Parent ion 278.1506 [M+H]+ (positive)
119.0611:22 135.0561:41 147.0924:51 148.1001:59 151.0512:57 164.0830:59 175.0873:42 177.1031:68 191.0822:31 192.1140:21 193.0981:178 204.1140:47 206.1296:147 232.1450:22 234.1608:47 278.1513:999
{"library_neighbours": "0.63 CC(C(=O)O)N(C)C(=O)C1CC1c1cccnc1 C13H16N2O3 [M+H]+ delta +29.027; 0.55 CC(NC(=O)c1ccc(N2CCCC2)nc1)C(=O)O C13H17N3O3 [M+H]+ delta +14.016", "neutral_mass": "277.1426", "formula": "C14H19N3O3", "smiles": "CC(C(=O)O)N(C)C(=O)c1ccc(N2CCCC2)nc1", "instrument": "Bruker timsTOF Pro 2", "collision_energy": "stepped 20/40/60 eV", "ccs": "170.4"}
